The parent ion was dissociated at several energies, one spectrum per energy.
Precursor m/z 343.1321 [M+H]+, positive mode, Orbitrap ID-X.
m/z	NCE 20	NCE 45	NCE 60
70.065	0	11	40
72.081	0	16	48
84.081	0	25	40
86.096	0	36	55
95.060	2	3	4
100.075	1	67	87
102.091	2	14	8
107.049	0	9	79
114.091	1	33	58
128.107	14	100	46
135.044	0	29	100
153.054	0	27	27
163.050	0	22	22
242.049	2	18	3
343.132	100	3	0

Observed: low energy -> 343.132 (C15H23N2O5S+) base peak; high energy -> 135.044 (C8H7O2+) base peak.
{"fragments": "242.049 C10H12NO4S+, 135.044 C8H7O2+, 128.107 C7H14NO+, 114.091 C6H12NO+, 107.049 C7H7O+, 102.091 C5H12NO+, 100.075 C5H10NO+, 86.096 C5H12N+", "formula": "C15H22N2O5S", "smiles": "Cc1cc(C(=O)O)ccc1S(=O)(=O)NCCN1CCCOCC1"}
